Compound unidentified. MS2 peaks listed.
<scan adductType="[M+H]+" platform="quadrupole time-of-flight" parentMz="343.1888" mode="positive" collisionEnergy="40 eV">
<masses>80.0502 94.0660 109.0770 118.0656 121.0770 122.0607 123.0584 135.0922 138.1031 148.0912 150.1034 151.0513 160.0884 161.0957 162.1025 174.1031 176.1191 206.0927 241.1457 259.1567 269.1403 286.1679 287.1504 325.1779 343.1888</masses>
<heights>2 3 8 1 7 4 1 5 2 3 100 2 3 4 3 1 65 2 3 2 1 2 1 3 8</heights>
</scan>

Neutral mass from [M+H]+: 343.1888 - 1.0073 = 342.1815 Da.
45 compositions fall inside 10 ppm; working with C17H22N6O2 (+3.2 ppm; RDBE 10).
Working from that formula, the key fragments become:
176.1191 C10H14N3+, loss of C7H9N3O2
150.1034 C8H12N3+, loss of C9H11N3O2
135.0922 C8H11N2+, loss of C9H12N4O2
122.0607 C7H8NO+, loss of C10H15N5O
121.0770 C7H9N2+, loss of C10H14N4O2
109.0770 C6H9N2+, loss of C11H14N4O2
94.0660 C6H8N+, loss of C11H15N5O2
Everything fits 4-(3-methyl-1,2,4-oxadiazol-5-yl)-1-[1-(2,5,6-trimethylpyrimidin-4-yl)azetidin-3-yl]pyrrolidin-2-one, C17H22N6O2, SMILES Cc1noc(C2CC(=O)N(C3CN(c4nc(C)nc(C)c4C)C3)C2)n1.
